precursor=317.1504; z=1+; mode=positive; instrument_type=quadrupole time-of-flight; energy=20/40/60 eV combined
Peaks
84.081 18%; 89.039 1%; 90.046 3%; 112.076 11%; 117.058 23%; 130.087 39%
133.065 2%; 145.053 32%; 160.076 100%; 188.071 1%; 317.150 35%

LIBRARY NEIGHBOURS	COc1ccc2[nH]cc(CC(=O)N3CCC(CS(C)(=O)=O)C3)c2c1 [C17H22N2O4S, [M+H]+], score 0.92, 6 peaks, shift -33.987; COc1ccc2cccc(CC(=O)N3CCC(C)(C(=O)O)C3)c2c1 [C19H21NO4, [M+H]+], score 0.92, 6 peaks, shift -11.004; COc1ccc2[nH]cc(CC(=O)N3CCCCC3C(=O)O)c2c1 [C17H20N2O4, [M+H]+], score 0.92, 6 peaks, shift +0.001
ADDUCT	[M+H]+
CANDIDATE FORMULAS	C12H23F3N2O2S (-0.3 ppm), C17H20N2O4 (+2.6 ppm), C7H19ClF2N10 (-6.2 ppm), C14H24N2O4S (-8.1 ppm); 45 CHNOPSFCl formulas within 10 ppm
FORMULA	C17H20N2O4
GROUPS	carboxylic acid, amide, methoxy, benzene ring, indole, pyrrolidine
SMILES	c1(OC)ccc2[nH]cc(CC(=O)N3CCC(C)(C(=O)O)C3)c2c1
